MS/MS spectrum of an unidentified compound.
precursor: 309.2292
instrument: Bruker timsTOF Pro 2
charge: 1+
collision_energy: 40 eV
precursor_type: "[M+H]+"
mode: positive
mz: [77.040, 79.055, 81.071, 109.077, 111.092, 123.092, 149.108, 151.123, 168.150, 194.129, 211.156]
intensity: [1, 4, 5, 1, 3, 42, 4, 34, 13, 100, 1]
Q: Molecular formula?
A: C16H28N4O2
Q: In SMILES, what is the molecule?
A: N(CCC1(O)CCC1)C(=O)NCCCc1c(C)nn(C)c1C
Q: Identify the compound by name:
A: 3-[2-(1-hydroxycyclobutyl)ethyl]-1-[3-(1,3,5-trimethyl-1H-pyrazol-4-yl)propyl]urea
